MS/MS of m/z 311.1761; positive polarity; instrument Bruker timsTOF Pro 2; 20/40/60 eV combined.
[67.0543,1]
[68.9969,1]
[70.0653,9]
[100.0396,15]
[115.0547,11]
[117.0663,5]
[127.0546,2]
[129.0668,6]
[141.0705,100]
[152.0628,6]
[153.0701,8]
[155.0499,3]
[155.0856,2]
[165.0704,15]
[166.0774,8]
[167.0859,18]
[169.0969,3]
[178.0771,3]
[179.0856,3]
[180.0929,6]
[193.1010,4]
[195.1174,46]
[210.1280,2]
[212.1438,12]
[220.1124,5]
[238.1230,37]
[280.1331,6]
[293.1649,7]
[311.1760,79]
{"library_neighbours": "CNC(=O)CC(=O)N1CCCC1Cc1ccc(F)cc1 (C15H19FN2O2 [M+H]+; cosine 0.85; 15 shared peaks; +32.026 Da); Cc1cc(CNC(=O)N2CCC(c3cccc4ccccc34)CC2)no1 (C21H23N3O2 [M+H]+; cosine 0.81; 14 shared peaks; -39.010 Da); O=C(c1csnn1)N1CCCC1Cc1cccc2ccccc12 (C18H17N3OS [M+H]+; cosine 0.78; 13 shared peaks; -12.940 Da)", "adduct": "[M+H]+", "candidate_formulas": "C12H22N8S (0.0 ppm), C13H28Cl2N4 (-0.9 ppm), C10H24FN6O2P (+1.9 ppm), C19H22N2O2 (+2.2 ppm), C14H22F4N2O (+6.4 ppm); 25 CHNOPSFCl formulas within 10 ppm", "formula": "C19H22N2O2", "smiles": "CNC(=O)CC(=O)N1CCCC1Cc1ccc2ccccc2c1"}
